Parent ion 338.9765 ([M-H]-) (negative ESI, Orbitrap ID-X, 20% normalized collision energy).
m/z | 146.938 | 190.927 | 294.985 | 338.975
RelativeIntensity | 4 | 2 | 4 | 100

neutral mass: 339.9840
candidate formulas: C14H10Cl2N2O2S (-0.7 ppm), C7H9ClF4N4OS2 (-1.4 ppm), C10H2F6N4OS (-4.6 ppm); 65 CHNOPSFCl formulas within 5 ppm
formula: C14H10Cl2N2O2S
smiles: Cc1sc2[nH]c(=O)n(-c3ccc(Cl)c(Cl)c3)c(=O)c2c1C
name: 3-(3,4-dichlorophenyl)-5,6-dimethylthieno[2,3-d]pyrimidine-2,4(1H,3H)-dione
